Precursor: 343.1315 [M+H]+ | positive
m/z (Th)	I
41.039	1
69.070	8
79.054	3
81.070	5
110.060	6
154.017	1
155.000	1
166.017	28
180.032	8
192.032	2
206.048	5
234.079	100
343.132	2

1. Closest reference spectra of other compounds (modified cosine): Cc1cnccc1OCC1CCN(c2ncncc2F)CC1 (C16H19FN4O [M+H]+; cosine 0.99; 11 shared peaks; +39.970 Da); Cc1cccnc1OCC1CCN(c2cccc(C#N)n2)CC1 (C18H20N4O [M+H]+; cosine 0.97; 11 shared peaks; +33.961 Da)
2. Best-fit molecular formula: C18H19ClN4O
3. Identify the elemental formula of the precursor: C18H20ClN4O+
4. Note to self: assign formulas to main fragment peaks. 234.079 C12H13ClN3+; 206.048 C10H9ClN3+; 180.032 C8H7ClN3+; 166.017 C7H5ClN3+; 110.060 C6H8NO+; 81.070 C6H9+; 69.070 C5H9+
5. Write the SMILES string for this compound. c1c(OCC2CCN(c3ncc(C#N)cc3Cl)CC2)ccnc1C
6. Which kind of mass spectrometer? Orbitrap ID-X
7. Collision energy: merged NCE 15/20/60
